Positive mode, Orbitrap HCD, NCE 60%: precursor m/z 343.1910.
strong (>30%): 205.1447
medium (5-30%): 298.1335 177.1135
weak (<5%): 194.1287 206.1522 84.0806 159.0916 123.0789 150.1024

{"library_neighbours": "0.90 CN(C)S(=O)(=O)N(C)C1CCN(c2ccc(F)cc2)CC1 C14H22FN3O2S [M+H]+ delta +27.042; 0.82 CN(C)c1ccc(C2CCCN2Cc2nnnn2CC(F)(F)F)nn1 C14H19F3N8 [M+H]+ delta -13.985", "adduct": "[M+H]+", "formula": "C14H26N6O2S", "fragments": "298.1335 C12H20N5O2S+; 205.1447 C11H17N4+; 177.1135 C9H13N4+", "diagnostic_ions": "84.0806 = tetrahydropyridinium (piperidine type)", "class": "Amines", "groups": "sulfonamide, piperidine, pyrimidine", "smiles": "Cc1cc(N2CCCCC2)nc(NCCNS(=O)(=O)N(C)C)n1"}
